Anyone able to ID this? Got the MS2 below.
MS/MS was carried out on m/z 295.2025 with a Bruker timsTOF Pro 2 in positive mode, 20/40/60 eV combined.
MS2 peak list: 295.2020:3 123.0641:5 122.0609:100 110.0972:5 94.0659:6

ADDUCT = [M+H]+
NEUTRAL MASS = 294.1943
PRECURSOR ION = C16H27N2O3+
FRAGMENTS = 122.0609 C7H8NO+; 110.0972 C7H12N+; 94.0659 C6H8N+
FORMULA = C16H26N2O3
GROUPS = amide, alcohol
SMILES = C1(OCC)CC(O)(CNC(=O)c2ccc(C)n2C)C1(C)C
